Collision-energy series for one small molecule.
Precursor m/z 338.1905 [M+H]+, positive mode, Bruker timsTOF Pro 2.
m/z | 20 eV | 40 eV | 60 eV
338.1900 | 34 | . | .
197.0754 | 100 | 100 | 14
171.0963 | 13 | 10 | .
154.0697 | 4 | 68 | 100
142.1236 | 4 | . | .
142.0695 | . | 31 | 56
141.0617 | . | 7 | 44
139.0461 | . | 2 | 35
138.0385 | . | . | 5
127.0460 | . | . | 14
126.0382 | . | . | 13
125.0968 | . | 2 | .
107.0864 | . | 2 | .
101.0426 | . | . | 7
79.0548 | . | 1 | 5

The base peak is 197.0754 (C9H13N2OS+) when the collision energy is low and 154.0697 (C8H12NS+) when it is high.
1. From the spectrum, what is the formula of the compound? C17H27N3O2S
2. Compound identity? 3-[2-(4-ethyl-5-methyl-1,3-thiazol-2-yl)ethyl]-1-(octahydro-1-benzofuran-4-yl)urea
3. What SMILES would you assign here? CCc1nc(CCNC(=O)NC2CCCC3OCCC23)sc1C
